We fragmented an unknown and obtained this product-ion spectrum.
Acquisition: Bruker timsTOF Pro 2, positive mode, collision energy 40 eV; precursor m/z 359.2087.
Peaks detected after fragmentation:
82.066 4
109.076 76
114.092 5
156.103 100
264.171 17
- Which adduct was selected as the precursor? [M+H]+
- What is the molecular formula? C19H26N4O3
- What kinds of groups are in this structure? amide, methoxy, pyridine, pyrrolidine, pyrazole
- Proper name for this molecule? 3-(3,5-dimethyl-1H-pyrazol-4-yl)-1-[(2S,4R)-4-methoxy-2-[(pyridin-3-yloxy)methyl]pyrrolidin-1-yl]propan-1-one
- Compound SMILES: COC1CC(COc2cccnc2)N(C(=O)CCc2c(C)n[nH]c2C)C1
